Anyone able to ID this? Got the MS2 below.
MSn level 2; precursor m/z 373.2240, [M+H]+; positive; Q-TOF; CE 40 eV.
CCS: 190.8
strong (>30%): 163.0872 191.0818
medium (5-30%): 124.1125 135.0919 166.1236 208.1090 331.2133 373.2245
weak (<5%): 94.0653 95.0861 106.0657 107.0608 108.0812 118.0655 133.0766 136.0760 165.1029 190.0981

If [M+H]+ is correct, the neutral compound is 373.2240 - 1.0073 = 372.2167 Da.
Within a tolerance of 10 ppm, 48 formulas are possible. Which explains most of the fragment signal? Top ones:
C20H28N4O3 +1.6 ppm, 100%
C15H29ClN8O +3.9 ppm, 100%
C14H29N8O2P +4.3 ppm, 100%
C13H25FN10O2 +5.7 ppm, 100%
C18H27F3N4O +8.1 ppm, 56%
Rather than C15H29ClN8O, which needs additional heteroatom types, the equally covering C20H28N4O3 is selected (+1.6 ppm, RDBE 9).
Main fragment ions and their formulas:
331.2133 C18H27N4O2+, loss of ketene (C2H2O)
208.1090 C10H14N3O2+, loss of C10H15NO
191.0818 C10H11N2O2+, loss of C10H18N2O
166.1236 C10H16NO+, loss of C10H13N3O2
163.0872 C9H11N2O+, loss of C11H18N2O2
135.0919 C8H11N2+, loss of C12H18N2O3
124.1125 C8H14N+, loss of C12H15N3O3
Substructures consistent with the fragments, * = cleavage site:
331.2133 *N1CC2CCCC(NC(=O)c3cncc(N4CCOCC4)c3)C2C1
208.1090 *NC(=O)c1cncc(N2CCOCC2)c1
191.0818 *C(=O)c1cncc(N2CCOCC2)c1
166.1236 *C1CCCC2CN(C(C)=O)CC12
All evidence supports C20H28N4O3 with the connectivity c1(N2CCOCC2)cncc(C(=O)NC2CCCC3CN(C(C)=O)CC32)c1.
